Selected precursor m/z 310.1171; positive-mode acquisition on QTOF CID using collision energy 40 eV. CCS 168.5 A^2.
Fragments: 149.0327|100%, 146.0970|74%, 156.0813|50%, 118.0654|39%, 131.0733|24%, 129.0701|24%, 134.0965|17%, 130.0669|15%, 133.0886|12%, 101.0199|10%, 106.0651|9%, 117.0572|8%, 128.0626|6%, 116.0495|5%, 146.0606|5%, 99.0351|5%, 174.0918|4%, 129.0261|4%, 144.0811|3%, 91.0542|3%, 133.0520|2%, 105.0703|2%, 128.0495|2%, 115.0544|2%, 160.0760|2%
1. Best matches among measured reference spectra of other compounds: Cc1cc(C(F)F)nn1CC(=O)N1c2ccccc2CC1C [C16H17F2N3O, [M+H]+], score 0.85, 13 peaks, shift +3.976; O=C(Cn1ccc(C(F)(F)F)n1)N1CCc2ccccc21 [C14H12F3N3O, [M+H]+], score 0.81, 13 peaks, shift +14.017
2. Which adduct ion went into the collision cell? [M+H]+
3. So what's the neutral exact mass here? 309.1089
4. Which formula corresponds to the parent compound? C15H14F3N3O
5. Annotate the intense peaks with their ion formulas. 156.0813 C11H10N+, 149.0327 C5H4F3N2+, 146.0970 C10H12N+, 134.0965 C9H12N+, 133.0886 C9H11N+, 131.0733 C9H9N+, 118.0654 C8H8N+, 106.0651 C7H8N+
6. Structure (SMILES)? CC1Cc2ccccc2N1C(=O)Cn1ccc(C(F)(F)F)n1
